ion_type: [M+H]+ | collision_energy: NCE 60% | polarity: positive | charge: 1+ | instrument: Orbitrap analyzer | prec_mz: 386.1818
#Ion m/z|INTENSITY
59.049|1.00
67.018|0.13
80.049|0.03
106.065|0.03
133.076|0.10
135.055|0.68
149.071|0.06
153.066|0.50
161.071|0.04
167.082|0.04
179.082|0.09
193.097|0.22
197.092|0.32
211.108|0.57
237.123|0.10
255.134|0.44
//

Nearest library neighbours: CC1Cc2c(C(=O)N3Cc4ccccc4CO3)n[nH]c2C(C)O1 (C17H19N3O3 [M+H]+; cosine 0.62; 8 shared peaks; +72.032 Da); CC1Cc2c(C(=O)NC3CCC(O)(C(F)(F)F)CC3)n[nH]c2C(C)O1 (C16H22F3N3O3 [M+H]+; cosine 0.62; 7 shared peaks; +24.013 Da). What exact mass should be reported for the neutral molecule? 385.1750. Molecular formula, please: C19H23N5O4. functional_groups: amide; lactam; methoxy; pyridine; pyrazole. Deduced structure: COCCn1nc(C(=O)N2CC(=O)Nc3cnccc32)c2c1C(C)OC(C)C2.
